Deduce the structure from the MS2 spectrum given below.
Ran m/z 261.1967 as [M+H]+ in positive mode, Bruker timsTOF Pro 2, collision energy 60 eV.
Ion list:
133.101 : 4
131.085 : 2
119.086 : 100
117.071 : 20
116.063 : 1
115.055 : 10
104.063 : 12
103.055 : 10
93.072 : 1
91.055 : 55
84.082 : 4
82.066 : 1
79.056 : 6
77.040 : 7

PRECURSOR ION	C16H25N2O+
DIAGNOSTIC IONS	91.055 = benzyl/tropylium, 84.082 = tetrahydropyridinium (piperidine type), 77.040 = phenyl
FORMULA	C16H24N2O
SMILES	Cc1ccc(CCC(=O)N2CCC(N)CC2)c(C)c1
NAME	1-(4-aminopiperidin-1-yl)-3-(2,4-dimethylphenyl)propan-1-one
